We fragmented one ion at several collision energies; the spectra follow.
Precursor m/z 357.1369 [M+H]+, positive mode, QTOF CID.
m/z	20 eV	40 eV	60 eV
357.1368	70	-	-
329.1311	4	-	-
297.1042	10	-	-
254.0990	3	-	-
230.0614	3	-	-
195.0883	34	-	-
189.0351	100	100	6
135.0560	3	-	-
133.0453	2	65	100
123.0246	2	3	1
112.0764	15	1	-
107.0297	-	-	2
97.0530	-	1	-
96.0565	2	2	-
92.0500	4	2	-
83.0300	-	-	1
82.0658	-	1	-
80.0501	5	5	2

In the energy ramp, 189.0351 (C11H6FO2+) starts as the base peak and 133.0453 (C9H6F+) ends as it.
Question: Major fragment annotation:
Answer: 189.0351 C11H6FO2+; 133.0453 C9H6F+; 112.0764 C6H10NO+
Question: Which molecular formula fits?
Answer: C18H17FN4O3
Question: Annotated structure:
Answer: COC1CN(C(=O)c2ccc(-c3ccccc3F)o2)CC1c1c[nH]nn1
